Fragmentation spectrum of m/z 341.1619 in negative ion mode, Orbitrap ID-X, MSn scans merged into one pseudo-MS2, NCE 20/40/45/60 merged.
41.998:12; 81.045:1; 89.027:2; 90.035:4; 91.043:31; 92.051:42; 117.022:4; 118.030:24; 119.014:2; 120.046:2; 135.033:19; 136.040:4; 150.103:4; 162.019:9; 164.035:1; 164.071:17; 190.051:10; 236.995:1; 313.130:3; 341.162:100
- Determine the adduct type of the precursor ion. [M-H]-
- Candidate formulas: C18H22N4O3 (0.0 ppm), C12H28Cl2N6O (-2.9 ppm), C15H29ClF2N2S (-4.8 ppm); 25 CHNOPSFCl formulas within 5 ppm
- What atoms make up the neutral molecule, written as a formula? C18H22N4O3
- What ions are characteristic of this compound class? 41.998 = cyanate
- Structure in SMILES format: CCOC(=O)c1ccc(NC(=O)N2CCC(c3cnn(C)c3)C2)cc1
